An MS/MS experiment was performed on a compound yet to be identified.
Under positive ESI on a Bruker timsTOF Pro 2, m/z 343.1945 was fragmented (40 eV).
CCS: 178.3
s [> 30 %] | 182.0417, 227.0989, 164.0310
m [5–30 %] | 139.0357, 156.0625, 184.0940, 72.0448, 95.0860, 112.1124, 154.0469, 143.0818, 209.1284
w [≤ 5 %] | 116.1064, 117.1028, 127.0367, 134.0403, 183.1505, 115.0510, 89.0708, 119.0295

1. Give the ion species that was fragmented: [M+H]+
2. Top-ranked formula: C16H24F2N4O2
3. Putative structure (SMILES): CC(NC(=O)NCC(c1c(F)cccc1F)N(C)C)C(=O)N(C)C
